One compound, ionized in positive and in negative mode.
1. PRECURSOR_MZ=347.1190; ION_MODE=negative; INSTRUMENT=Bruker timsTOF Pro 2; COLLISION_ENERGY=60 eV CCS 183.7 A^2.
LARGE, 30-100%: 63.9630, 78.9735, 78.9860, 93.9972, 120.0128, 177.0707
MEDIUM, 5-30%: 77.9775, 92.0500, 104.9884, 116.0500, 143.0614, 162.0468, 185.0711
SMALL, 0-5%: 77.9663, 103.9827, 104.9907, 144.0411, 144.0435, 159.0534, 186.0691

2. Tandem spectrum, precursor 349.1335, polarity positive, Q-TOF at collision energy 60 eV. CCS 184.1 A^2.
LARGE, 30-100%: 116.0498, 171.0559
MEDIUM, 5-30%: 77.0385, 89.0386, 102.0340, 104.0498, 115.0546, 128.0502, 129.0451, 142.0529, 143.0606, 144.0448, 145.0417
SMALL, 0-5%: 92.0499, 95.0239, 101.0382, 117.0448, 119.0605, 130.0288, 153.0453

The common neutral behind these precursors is 348.1263 from 347.1190 as [M-H]-, 348.1262 from 349.1335 as [M+H]+.
formula: C16H20N4O3S
fragments: from the [M-H]- precursor, 120.0128 C3H6NO2S-; 93.9972 CH4NO2S-; 78.9860 CH3O2S-; 78.9735 HNO2S-; 63.9630 O2S-
smiles: CS(=O)(=O)NC1CCN(C(=O)c2cnn(-c3ccccc3)c2)CC1
